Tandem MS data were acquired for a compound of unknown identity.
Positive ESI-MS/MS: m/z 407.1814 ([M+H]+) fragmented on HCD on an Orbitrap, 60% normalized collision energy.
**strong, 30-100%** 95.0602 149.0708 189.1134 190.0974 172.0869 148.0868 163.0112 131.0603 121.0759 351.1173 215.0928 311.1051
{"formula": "C19H21F3N6O", "smiles": "c1(C)cc(C)nn1-c1ccc(NC(=O)c2cnn(C(C)(C)C)c2C(F)(F)F)cn1"}
